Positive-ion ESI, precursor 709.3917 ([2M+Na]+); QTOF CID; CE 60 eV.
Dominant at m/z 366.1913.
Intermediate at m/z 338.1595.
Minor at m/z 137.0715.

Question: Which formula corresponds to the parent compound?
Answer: C18H25N5O2
Question: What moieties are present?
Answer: amide, piperidine, pyrazole
Question: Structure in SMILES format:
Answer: n1nc(C2CCCCN2C(=O)c2cnn(CCC)c2)oc1C1CCC1
